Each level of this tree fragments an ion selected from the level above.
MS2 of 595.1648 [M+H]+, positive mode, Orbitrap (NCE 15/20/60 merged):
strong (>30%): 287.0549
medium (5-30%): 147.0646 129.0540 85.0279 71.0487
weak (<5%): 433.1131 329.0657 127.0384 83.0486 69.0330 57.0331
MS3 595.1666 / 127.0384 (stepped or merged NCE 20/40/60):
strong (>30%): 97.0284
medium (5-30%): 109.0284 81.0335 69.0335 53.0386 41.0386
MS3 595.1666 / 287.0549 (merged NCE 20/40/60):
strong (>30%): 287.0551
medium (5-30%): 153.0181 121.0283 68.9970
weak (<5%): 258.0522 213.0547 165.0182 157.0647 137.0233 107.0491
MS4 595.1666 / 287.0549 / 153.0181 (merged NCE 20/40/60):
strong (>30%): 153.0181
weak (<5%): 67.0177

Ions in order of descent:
C27H31O15+, minus C21H24O12 gives C6H7O3+
C27H31O15+, minus C12H20O9 gives C15H11O6+, minus C8H6O2 gives C7H5O4+
What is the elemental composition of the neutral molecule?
C27H30O15
From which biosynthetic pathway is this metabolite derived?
Shikimates and Phenylpropanoids; Flavonoids; Flavonols
Predicted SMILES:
CC1OC(Oc2c(-c3ccc(O)cc3)oc3cc(O)cc(O)c3c2=O)C(OC2OC(CO)C(O)C(O)C2O)C(O)C1O
Title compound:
Kaempferol-3-O-glucosyl(1-2)rhamnoside
In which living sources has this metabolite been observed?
Ginkgo biloba
